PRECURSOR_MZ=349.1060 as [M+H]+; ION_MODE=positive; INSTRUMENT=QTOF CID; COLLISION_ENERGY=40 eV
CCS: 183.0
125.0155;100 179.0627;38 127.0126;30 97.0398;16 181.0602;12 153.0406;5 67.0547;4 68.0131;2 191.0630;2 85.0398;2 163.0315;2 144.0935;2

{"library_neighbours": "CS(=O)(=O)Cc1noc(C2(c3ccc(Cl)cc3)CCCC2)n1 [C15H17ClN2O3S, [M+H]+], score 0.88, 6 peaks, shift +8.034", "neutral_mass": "348.0989", "formula": "C16H17ClN4O3", "fragments": "179.0627 C11H12Cl+; 153.0406 C5H5N4O2+; 125.0155 C7H6Cl+", "diagnostic_ions": "125.0155 = chlorobenzyl", "smiles": "O=C(Cn1cc(C(=O)O)nn1)NC1(c2cccc(Cl)c2)CCCC1"}
